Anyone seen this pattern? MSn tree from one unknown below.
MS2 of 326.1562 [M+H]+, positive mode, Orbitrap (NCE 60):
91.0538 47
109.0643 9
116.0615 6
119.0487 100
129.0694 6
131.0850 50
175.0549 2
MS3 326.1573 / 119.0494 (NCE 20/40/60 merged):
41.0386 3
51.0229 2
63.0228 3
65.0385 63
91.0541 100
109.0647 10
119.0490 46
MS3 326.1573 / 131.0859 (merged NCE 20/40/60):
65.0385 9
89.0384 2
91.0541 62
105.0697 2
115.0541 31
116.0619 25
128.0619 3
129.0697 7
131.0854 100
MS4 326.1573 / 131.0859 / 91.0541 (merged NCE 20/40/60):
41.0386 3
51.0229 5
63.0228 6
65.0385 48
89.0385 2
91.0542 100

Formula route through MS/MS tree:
C20H24NOS+, minus C12H17NS gives C8H7O+
C20H24NOS+, minus C10H13NOS gives C10H11+, minus C3H4 gives C7H7+
1. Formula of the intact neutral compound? C20H23NOS
2. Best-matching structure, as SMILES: Cc1ccccc1C(=O)N1CCSC(c2ccccc2C)CC1
